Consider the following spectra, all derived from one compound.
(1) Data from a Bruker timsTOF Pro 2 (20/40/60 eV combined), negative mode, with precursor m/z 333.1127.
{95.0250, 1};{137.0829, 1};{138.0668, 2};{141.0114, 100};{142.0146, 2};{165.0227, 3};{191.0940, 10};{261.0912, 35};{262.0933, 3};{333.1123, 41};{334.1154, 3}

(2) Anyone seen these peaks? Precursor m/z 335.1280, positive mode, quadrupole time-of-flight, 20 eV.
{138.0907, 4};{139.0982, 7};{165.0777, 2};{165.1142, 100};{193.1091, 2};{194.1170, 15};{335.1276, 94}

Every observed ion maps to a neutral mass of 334.1200 from 333.1127 as [M-H]-; 334.1207 from 335.1280 as [M+H]+.
Formula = C16H19ClN4O2
Fragments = from the [M+H]+ precursor, 165.1142 C8H13N4+; 139.0982 C6H11N4+
Smiles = C1CCc2nnc(NC(=O)C(C)Oc3cc(C)ccc3Cl)n2C1
Name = 2-(2-chloro-5-methylphenoxy)-N-{5H,6H,7H,8H-[1,2,4]triazolo[4,3-a]pyridin-3-yl}propanamide
